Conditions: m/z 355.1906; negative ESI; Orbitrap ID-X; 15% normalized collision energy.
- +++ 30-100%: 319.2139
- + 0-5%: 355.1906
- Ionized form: [M+Cl]-
- From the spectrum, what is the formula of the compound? C17H28N4O2
- What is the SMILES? O=C(Cc1nc(C2CCOCC2)n[nH]1)NCCCC1CCCC1
